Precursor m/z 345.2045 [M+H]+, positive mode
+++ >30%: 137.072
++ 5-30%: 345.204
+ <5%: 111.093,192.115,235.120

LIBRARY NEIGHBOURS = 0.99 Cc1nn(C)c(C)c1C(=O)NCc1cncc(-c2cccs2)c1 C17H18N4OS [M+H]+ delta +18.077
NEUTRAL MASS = 344.1961
FORMULA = C17H24N6O2
PRECURSOR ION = C17H25N6O2+
SMILES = Cc1nn(C)c(C)c1C(=O)NCC1CCC(c2nc(C3CC3)n[nH]2)O1
INSTRUMENT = Bruker timsTOF Pro 2
COLLISION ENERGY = stepped 20/40/60 eV
CCS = 184.1
